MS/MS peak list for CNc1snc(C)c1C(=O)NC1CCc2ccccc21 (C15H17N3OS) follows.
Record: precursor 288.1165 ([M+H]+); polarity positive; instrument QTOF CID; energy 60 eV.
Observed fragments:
74.006 4
82.029 2
86.006 3
91.055 58
114.001 5
115.055 100
117.071 82
128.018 2
155.028 7
CCS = 170.6
